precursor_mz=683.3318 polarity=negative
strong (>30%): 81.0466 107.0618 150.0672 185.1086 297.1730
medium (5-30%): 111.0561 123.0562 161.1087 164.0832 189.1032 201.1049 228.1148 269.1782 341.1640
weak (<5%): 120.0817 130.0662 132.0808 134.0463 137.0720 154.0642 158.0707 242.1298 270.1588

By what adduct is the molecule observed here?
[2M-H]-
What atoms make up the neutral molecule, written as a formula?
C18H22N4O3
Fragmentation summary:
297.1730 C17H21N4O-, 269.1782 C16H21N4-, 189.1032 C11H13N2O-, 185.1086 C12H13N2-, 164.0832 C8H10N3O-, 161.1087 C10H13N2-, 150.0672 C7H8N3O-, 81.0466 C4H5N2-
Canonical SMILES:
Cc1ccc(N2CCN(C(=O)c3cc(C(=O)O)nn3C)CC2)c(C)c1
Which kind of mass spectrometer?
Bruker timsTOF Pro 2
CE:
60 eV
CCS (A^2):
273.0
